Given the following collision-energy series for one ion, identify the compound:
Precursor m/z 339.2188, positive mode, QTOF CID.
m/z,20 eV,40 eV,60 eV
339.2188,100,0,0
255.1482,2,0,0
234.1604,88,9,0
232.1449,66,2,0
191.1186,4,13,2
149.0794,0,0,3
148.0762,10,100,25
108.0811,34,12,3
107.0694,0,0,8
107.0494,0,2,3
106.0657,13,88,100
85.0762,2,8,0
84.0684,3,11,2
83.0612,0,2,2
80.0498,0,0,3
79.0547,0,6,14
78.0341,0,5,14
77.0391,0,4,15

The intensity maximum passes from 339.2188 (C20H27N4O+) at low energy to 106.0657 (C7H8N+) at high energy.
ADDUCT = [M+H]+
FORMULA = C20H26N4O
SMILES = CC(=O)Nc1cccc(CN2CCN(C(C)c3cccnc3)CC2)c1
